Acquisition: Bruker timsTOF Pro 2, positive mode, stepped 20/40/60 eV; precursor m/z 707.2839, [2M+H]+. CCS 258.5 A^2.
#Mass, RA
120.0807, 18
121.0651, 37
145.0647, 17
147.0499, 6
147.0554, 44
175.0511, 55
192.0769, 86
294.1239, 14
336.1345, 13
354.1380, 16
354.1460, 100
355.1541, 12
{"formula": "C19H19N3O4", "fragments": "354.1460 C19H20N3O4+; 294.1239 C17H16N3O2+; 192.0769 C9H10N3O2+; 175.0511 C9H7N2O2+; 147.0554 C8H7N2O+; 145.0647 C10H9O+; 121.0651 C8H9O+; 120.0807 C8H10N+", "groups": "carboxylic acid, amide, benzene ring, imidazole", "smiles": "Cc1ccccc1C(CC(=O)O)NC(=O)Cn1c(=O)[nH]c2ccccc21"}
